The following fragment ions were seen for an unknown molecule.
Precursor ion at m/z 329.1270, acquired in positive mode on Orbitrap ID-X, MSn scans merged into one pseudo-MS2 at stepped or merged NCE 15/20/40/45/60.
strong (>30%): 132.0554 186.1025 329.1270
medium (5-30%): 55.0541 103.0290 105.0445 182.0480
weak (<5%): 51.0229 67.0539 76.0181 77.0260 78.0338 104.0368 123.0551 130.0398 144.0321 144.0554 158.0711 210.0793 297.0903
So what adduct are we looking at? [M+H]+
Formula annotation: C16H17ClN6
Please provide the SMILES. CN(c1ncc(Cl)cn1)C1CCN(c2ccnc(C#N)c2)CC1
Putative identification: 4-{4-[(5-chloropyrimidin-2-yl)(methyl)amino]piperidin-1-yl}pyridine-2-carbonitrile
